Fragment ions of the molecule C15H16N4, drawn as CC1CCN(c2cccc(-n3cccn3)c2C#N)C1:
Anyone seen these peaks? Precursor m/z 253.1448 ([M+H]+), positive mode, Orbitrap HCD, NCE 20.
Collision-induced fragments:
194.0837 3 C13H10N2+
197.0821 2 C11H9N4+
209.1073 20 C14H13N2+
211.0980 3 C12H11N4+
221.0948 5 C14H11N3+
226.1338 4 C14H16N3+
236.1182 53 C15H14N3+
253.1447 100 C15H17N4+
